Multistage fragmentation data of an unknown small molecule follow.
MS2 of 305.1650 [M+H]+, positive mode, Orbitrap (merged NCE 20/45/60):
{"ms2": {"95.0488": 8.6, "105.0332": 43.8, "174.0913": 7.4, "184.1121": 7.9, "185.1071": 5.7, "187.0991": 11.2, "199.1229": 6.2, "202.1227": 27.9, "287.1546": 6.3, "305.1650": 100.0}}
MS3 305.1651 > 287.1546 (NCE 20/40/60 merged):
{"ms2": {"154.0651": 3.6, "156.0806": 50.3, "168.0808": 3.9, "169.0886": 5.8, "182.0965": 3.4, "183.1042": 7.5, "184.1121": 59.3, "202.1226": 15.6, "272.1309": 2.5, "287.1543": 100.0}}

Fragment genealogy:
C20H21N2O+ -(H2O)-> C20H19N2+
- Suggest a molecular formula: C20H20N2O
- Molecular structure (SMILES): Cc1c(C)n2c3c(cc(NC(=O)c4ccccc4)cc13)CCC2
